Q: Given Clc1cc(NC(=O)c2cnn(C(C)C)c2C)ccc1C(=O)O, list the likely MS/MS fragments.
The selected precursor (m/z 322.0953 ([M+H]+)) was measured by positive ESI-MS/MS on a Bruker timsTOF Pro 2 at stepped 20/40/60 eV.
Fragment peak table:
tall	109.040 [C5H5N2O+],154.006 [C7H5ClNO+],280.049 [C12H11ClN3O3+],322.096 [C15H17ClN3O3+]
medium	83.061 [C4H7N2+],151.087 [C8H11N2O+],262.038 [C12H9ClN3O2+]
Ion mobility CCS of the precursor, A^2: 180.9
